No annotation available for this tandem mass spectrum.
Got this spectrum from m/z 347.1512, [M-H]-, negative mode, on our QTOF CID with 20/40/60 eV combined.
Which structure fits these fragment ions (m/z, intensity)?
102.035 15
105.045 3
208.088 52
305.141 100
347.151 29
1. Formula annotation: C20H20N4O2
2. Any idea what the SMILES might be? CC(=O)N1CCCC1C(=O)Nc1ccc(-n2ncc3ccccc32)cc1
